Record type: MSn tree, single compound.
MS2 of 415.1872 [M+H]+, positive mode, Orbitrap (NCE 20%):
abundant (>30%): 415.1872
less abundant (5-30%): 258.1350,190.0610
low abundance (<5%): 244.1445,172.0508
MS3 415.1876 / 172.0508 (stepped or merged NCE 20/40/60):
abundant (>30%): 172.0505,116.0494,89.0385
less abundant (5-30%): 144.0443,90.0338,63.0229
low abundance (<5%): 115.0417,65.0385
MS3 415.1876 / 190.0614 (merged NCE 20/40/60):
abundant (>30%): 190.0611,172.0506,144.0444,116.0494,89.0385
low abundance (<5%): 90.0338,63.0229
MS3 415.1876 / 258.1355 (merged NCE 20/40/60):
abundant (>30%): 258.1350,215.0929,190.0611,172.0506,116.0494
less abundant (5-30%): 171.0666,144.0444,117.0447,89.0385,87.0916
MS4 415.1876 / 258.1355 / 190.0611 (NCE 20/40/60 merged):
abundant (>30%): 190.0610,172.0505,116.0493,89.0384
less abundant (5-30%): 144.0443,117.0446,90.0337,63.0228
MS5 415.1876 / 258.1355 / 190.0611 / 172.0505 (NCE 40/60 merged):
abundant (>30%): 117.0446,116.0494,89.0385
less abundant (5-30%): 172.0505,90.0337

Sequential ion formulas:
C23H23N6O2+, minus C14H17N3O gives C9H6N3O+
C23H23N6O2+, minus C14H15N3 gives C9H8N3O2+
C23H23N6O2+, minus C10H7NO gives C13H16N5O+
Q: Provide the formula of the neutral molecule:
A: C23H22N6O2
Q: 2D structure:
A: O=C(Cc1c[nH]c2ccccc12)N1CCN(C(=O)c2cc(-c3ccncc3)n[nH]2)CC1
Q: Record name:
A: 2-(1H-INDOL-3-YL)-1-{4-[5-(PYRIDIN-4-YL)-1H-PYRAZOLE-3-CARBONYL]PIPERAZIN-1-YL}ETHAN-1-ONE
